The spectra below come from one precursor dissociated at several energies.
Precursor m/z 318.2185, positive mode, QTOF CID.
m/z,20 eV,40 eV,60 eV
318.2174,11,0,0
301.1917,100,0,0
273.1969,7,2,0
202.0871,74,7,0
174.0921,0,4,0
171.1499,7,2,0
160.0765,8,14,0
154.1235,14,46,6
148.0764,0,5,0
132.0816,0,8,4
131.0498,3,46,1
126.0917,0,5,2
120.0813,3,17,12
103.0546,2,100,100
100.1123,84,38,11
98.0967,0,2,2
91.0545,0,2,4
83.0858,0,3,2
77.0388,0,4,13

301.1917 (C18H25N2O2+) dominates at low energy and 103.0546 (C8H7+) at high energy.
1. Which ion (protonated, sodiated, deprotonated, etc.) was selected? [M+H]+
2. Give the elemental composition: C18H27N3O2
3. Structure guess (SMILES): CC1CCCN(C(=O)CCNC(=O)C(C)(N)c2ccccc2)C1
4. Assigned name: 2-amino-N-[3-(3-methylpiperidin-1-yl)-3-oxopropyl]-2-phenylpropanamide
